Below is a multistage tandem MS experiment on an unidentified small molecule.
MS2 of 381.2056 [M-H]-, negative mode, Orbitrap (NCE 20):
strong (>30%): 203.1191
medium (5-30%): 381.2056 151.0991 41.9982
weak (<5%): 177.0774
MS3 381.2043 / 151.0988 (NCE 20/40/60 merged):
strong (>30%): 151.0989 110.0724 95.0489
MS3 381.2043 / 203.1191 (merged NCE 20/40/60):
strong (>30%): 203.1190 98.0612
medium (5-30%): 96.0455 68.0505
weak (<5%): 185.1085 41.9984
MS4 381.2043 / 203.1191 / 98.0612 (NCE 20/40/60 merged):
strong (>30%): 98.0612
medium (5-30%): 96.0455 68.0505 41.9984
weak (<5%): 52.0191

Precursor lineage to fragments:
C20H25N6O2-, minus C13H14N2O2 gives C7H11N4-
C20H25N6O2-, minus C8H10N4O gives C12H15N2O-, minus C7H7N gives C5H8NO-
{"formula": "C20H26N6O2", "smiles": "Cc1nnc2n1CC(NC(=O)Nc1cccc(CN3CCCCC3=O)c1)CC2"}
